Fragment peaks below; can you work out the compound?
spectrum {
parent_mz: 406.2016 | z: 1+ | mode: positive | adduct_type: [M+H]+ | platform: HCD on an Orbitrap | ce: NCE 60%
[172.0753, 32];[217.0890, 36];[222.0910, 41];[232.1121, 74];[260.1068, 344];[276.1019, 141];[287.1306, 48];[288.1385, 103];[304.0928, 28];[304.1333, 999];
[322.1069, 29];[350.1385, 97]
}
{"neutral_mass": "405.1940", "fragments": "350.1385 C21H20NO4+; 304.1333 C20H18NO2+; 288.1385 C20H18NO+; 287.1306 C20H17NO+; 276.1019 C18H14NO2+; 260.1068 C18H14NO+; 232.1121 C17H14N+; 222.0910 C15H12NO+", "formula": "C25H27NO4", "groups": "carboxylic acid; benzene ring; pyridine", "smiles": "Cc1nc2ccccc2c(-c2ccc3c(c2)CCCO3)c1C(OC(C)(C)C)C(=O)O"}
